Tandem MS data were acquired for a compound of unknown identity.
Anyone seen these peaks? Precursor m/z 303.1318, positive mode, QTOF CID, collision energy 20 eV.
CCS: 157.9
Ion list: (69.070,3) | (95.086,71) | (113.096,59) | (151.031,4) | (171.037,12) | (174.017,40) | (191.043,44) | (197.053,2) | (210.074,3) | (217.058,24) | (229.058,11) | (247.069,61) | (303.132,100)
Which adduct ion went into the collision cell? [M+H]+
Exact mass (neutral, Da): 302.1242
Ion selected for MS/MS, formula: C14H18F3N2O2+
MS2 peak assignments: 247.069 C10H10F3N2O2+; 229.058 C10H8F3N2O+; 217.058 C9H8F3N2O+; 191.043 C7H6F3N2O+; 174.017 C7H3F3NO+; 171.037 C7H5F2N2O+; 113.096 C7H13O+; 95.086 C7H11+
Label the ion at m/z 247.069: C10H10F3N2O2+
What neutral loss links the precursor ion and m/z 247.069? C4H8
Q: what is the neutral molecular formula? C14H17F3N2O2
What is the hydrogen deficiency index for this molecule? 6
Which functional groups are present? amide; pyridine; trifluoromethyl
Structure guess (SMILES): FC(F)(F)c1ncccc1C(=O)NC1CCOC(C)(C)C1
